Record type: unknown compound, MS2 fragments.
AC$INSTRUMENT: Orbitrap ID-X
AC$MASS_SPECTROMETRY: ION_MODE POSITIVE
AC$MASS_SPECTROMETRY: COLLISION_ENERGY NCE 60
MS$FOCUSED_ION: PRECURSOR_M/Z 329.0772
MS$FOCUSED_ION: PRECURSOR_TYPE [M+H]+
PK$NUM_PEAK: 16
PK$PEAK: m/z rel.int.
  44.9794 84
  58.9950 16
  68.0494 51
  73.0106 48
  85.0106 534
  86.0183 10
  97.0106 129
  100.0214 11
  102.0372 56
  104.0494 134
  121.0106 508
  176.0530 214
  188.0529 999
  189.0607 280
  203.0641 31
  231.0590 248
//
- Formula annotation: C17H16N2OS2
- Structure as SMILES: Cc1nc(-c2ccccc2)sc1CNC(=O)Cc1cccs1
